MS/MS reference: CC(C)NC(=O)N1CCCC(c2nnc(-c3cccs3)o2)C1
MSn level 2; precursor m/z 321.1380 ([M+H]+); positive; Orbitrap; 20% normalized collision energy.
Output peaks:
207.0583 = 67 "C10H11N2OS+"
236.0851 = 1000 "C11H14N3OS+"
262.0643 = 351 "C12H12N3O2S+"
321.1370 = 472 "C15H21N4O2S+"
